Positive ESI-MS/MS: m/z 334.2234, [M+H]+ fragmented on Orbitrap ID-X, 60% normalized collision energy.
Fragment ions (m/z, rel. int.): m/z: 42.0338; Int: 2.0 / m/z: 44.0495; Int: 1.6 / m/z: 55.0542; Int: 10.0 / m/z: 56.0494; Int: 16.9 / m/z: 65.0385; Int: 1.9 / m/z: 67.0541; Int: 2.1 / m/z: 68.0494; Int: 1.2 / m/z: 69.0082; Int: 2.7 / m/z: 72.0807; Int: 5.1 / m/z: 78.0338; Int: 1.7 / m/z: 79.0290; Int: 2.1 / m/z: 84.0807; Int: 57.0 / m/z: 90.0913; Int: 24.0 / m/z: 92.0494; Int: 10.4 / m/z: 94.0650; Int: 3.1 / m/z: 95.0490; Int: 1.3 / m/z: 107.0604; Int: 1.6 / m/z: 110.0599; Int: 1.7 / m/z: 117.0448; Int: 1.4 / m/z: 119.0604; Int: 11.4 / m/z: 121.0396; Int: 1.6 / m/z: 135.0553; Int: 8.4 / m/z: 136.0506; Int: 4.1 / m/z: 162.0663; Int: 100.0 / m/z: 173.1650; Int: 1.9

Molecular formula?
C17H27N5O2
Record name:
N-(6-cyclopropylpyridazin-3-yl)-4-[(3-hydroxypropyl)(methyl)amino]piperidine-1-carboxamide
Annotated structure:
N(C(=O)N1CCC(N(C)CCCO)CC1)c1ccc(C2CC2)nn1
